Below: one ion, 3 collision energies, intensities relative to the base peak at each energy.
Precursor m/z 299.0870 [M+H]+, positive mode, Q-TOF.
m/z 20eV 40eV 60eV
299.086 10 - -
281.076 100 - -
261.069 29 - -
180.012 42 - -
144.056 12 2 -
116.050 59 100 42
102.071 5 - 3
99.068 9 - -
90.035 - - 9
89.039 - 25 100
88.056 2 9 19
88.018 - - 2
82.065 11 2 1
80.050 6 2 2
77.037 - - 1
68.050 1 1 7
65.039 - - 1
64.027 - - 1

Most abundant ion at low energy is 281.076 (C13H14FN2O2S+); at high energy it is 89.039 (C7H5+).
{"fragments": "281.076 C13H14FN2O2S+; 261.069 C13H13N2O2S+; 180.012 C8H6NO2S+; 116.050 C5H7FNO+; 89.039 C7H5+; 88.056 C4H7FN+; 82.065 C5H8N+", "formula": "C13H15FN2O3S", "smiles": "Cc1ccc(C#N)cc1S(=O)(=O)N1CC(F)CC1CO"}
